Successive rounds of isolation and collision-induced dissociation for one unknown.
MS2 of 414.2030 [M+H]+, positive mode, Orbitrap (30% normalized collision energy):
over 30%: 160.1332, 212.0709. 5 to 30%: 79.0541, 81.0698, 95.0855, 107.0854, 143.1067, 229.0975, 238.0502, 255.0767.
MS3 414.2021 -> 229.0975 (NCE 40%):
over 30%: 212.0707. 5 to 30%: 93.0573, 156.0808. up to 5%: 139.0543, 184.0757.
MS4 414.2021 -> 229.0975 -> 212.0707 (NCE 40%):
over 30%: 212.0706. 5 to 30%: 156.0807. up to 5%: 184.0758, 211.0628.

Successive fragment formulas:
C22H28N3O5+ -(C9H15NO3)-> C13H13N2O2+ -(H3N)-> C13H10NO2+
- From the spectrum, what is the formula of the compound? C22H27N3O5
- Annotated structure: O=C(N)c1ccccc1Oc1ccc(NC(=O)NC(CCO)C2CCOCC2)cc1
